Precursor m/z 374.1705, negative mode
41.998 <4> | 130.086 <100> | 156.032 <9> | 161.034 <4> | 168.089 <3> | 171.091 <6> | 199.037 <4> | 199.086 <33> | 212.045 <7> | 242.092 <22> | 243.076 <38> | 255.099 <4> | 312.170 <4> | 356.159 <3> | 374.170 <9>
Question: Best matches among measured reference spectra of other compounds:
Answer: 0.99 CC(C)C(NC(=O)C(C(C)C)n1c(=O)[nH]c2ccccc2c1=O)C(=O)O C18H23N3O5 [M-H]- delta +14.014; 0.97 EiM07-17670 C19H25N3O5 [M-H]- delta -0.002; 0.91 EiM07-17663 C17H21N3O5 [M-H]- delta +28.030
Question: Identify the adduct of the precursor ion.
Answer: [M-H]-
Question: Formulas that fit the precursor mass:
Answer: C18H28F2NO3P (+0.8 ppm), C14H25F4N3O4 (-0.9 ppm), C11H29N5O7S (-2.6 ppm), C19H25N3O5 (-4.4 ppm); 32 CHNOPSFCl formulas within 5 ppm
Question: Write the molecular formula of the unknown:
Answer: C19H25N3O5
Question: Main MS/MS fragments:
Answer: 243.076 C13H11N2O3-; 199.086 C12H11N2O-; 130.086 C6H12NO2-
Question: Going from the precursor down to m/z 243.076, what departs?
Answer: C6H13NO2
Question: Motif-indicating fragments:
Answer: 41.998 = cyanate
Question: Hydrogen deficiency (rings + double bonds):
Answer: 9
Question: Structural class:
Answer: Organic acids and derivatives / Carboxylic acids and derivatives
Question: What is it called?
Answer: EiM07-17671
Question: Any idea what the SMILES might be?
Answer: CCC(C)C(NC(=O)C(C(C)C)n1c(=O)[nH]c2ccccc2c1=O)C(=O)O
Question: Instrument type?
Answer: Orbitrap ID-X
Question: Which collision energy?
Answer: stepped or merged NCE 20/30/60
